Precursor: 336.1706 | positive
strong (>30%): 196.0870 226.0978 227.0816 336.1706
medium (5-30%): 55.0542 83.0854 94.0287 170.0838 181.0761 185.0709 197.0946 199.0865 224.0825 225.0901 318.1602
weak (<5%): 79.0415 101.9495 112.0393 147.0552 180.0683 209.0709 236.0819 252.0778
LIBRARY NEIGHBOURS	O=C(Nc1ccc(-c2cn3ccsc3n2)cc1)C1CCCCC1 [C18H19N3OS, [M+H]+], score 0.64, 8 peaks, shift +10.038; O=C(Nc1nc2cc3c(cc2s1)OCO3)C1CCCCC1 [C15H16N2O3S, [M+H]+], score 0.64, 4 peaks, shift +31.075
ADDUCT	[M+H]+
NEUTRAL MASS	335.1634
FORMULA	C20H21N3O2
SMILES	Cc1c(NC(=O)C2CCCCC2)cccc1-c1nc2ncccc2o1
INSTRUMENT	Orbitrap ID-X
COLLISION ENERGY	NCE 60
